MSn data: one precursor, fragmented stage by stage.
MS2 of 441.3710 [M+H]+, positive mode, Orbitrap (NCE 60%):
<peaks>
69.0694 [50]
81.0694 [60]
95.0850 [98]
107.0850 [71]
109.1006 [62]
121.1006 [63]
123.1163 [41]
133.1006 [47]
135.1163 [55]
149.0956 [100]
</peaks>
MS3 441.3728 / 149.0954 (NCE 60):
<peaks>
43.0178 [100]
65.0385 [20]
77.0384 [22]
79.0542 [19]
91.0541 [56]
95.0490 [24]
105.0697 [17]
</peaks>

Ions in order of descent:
C30H49O2+, minus C20H36O gives C10H13O+
Which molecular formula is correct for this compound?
C30H48O2
What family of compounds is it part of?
Prenol lipids
npclassifier:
Terpenoids; Triterpenoids
Best-matching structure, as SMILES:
CC1CCC2(C)CCC3(C)C(=CC(=O)C4C5(C)CCC(O)C(C)(C)C5CCC43C)C2C1C
Which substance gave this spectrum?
neoilexonol
